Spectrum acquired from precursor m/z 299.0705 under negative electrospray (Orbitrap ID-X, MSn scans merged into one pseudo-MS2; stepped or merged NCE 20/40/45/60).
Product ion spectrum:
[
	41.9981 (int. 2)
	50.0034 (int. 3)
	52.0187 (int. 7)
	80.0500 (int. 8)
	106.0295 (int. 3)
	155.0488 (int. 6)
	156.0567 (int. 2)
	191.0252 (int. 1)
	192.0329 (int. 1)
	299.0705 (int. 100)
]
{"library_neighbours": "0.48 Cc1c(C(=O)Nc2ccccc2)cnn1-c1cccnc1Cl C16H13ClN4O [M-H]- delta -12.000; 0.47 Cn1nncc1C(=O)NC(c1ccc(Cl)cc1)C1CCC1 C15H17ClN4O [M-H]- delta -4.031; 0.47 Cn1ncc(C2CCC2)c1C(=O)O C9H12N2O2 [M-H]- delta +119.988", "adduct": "[M-H]-", "formula": "C15H13ClN4O", "smiles": "N#CC1(CC(=O)Nc2ccn(-c3ccccc3Cl)n2)CC1"}
